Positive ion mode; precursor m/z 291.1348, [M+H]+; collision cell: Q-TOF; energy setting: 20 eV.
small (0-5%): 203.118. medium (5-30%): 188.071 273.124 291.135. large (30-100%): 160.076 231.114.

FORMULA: C15H18N2O4
SMILES: c1c(OC)ccc2c1ccn2CC(=O)NC(C)CC(=O)O
NAME: 3-[2-(5-methoxy-1H-indol-1-yl)acetamido]butanoic acid
